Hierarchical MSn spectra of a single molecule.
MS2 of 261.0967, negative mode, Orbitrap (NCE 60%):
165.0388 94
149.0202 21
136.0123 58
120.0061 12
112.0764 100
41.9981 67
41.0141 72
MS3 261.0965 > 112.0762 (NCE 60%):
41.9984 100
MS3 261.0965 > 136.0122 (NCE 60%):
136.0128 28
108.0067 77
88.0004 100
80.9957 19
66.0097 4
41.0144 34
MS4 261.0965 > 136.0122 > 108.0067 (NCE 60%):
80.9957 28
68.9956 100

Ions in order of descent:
C10H12F3N4O- -(C4H2F3N3)-> C6H10NO-
C10H12F3N4O- -(C7H11NO)-> C3HF3N3- -(N2)-> C3HF3N-
Adduct:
[M-H]-
Which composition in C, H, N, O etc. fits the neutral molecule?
C10H13F3N4O
Putative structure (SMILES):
O=C(NCc1nc(C(F)(F)F)n[nH]1)C1CCCC1
